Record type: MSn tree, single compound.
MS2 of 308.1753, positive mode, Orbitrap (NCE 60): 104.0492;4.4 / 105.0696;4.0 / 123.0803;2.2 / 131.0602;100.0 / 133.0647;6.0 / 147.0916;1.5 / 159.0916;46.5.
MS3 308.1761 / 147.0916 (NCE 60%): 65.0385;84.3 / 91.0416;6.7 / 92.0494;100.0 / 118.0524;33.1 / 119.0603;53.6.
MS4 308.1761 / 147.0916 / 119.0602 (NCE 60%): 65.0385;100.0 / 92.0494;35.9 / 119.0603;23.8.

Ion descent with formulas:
C19H22N3O+, minus C10H11NO gives C9H11N2+, minus C2H4 gives C7H7N2+
- Name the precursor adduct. [M+H]+
- Best-fit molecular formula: C19H21N3O
- Give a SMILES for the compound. CCn1nc(CNC(=O)c2cc(C)cc(C)c2)c2ccccc21
- Identify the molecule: N-[(1-ethyl-1H-indazol-3-yl)methyl]-3,5-dimethylbenzamide
